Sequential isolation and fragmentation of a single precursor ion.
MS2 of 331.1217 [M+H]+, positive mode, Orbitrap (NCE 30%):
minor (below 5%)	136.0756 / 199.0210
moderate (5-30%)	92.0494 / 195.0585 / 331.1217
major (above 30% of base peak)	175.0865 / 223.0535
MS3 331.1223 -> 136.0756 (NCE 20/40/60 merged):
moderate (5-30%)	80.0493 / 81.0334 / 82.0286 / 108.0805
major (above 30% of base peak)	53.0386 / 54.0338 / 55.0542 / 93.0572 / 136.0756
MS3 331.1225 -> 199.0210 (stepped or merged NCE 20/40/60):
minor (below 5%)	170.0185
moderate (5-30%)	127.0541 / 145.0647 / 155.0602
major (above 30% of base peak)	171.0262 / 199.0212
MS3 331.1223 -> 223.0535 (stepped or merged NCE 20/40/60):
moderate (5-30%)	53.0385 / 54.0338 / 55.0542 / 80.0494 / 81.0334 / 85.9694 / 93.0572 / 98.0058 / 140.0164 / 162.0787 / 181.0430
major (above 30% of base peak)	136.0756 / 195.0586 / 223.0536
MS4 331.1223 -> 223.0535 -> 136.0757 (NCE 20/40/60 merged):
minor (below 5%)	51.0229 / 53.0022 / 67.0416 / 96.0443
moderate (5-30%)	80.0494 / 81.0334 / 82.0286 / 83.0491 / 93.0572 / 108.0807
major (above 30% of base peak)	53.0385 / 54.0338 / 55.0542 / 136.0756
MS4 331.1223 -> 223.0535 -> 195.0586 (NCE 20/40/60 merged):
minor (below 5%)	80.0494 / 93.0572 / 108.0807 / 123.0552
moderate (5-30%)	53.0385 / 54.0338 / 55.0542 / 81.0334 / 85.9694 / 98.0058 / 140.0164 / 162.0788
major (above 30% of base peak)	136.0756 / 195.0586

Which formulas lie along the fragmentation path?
C16H19N4O2S+ -(C6H8N2)-> C10H11N2O2S+ -(CO)-> C9H11N2OS+
formula	C16H18N4O2S
smiles	CCc1cc(=O)n2c(n1)SCC2CC(=O)NCc1ccncc1
